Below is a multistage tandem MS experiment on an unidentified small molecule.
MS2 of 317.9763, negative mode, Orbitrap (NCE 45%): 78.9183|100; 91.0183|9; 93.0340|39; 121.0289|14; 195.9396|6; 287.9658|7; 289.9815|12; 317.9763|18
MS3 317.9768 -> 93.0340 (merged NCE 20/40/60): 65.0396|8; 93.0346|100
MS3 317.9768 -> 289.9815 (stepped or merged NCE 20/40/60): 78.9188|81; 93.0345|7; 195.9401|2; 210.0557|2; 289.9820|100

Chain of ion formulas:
C14H9BrNO3- -(C8H4BrNO2)-> C6H5O-
C14H9BrNO3- -(CO)-> C13H9BrNO2-
{"adduct": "[M-H]-", "formula": "C14H10BrNO3", "smiles": "O=C(Nc1cccc(Br)c1)c1ccc2c(c1)OCO2"}
